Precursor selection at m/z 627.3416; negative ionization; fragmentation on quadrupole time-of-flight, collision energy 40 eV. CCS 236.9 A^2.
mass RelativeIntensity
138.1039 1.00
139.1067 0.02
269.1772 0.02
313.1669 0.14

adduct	[2M-H]-
formula	C17H22N4O2
fragments	313.1669 C17H21N4O2-; 138.1039 C7H12N3-
smiles	CC(C)c1nnc(CN2Cc3ccccc3C(C(=O)O)C2)n1C
